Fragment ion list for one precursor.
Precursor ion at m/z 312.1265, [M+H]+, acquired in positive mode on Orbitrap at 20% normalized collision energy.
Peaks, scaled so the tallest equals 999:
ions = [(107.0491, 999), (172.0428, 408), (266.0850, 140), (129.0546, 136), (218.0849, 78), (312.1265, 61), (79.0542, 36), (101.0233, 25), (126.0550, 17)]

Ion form [M+H]+; neutral M computed as 312.1265 - 1.0073 = 311.1192.
Searched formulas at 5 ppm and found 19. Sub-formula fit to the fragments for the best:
C15H21NO4S +0.3 ppm, 100%
C13H15F2N5O2 -0.5 ppm, 91%
C14H19FN3O2P -2.1 ppm, 91%
C9H22N5O3PS +3.6 ppm, 100%
Rather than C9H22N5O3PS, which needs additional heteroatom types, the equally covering C15H21NO4S is selected (+0.3 ppm, RDBE 6).
The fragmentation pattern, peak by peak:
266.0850 C13H16NO3S+, loss of ethanol (C2H6O)
218.0849 C9H16NO3S+, loss of C6H6O
172.0428 C7H10NO2S+, loss of C8H12O2
129.0546 C6H9O3+, loss of C9H13NOS
107.0491 C7H7O+, loss of C8H15NO3S
79.0542 C6H7+, loss of C9H15NO4S
Fragment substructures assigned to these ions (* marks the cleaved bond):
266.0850 *C(=O)CCC(=O)N1CCSC(c2ccco2)CC1
218.0849 *CN(CCS*)C(=O)CCC(=O)OCC
129.0546 *C(=O)CCC(=O)OCC
107.0491 *CCC(*)c1ccco1
Identified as CCOC(=O)CCC(=O)N1CCSC(c2ccco2)CC1 (molecular formula C15H21NO4S).
